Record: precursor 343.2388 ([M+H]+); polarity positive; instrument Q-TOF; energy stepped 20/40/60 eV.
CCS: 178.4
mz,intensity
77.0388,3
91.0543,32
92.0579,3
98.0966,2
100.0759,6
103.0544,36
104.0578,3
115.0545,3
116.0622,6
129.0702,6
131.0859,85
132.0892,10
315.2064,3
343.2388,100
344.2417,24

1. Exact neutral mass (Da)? 342.2307
2. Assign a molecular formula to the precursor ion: C21H31N2O2+
3. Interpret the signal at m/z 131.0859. C10H11+
4. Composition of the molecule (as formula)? C21H30N2O2
5. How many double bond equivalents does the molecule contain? 8
6. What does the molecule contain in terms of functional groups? amide; tertiary amine; benzene ring; piperidine; morpholine
7. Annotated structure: O=C(N1CCCC(CN2CCOCC2)C1)C1(c2ccccc2)CCC1
